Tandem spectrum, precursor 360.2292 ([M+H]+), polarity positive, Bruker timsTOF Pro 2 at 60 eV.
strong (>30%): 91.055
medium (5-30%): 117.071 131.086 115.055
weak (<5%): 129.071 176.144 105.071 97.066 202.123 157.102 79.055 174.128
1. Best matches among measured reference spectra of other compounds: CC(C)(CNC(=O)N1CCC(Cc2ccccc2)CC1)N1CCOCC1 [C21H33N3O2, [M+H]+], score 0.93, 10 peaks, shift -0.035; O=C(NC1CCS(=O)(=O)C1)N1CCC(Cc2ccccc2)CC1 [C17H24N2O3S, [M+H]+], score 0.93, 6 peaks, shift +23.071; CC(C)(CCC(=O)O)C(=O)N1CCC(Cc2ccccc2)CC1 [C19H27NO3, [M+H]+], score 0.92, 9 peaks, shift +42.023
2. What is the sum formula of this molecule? C20H29N3O3
3. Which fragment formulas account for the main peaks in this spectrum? 131.086 C10H11+; 117.071 C9H9+; 91.055 C7H7+
4. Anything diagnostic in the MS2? 91.055 = benzyl/tropylium
5. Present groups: amide; urea; benzene ring; piperidine
6. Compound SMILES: NC(=O)C1(CNC(=O)N2CCC(Cc3ccccc3)CC2)CCOCC1
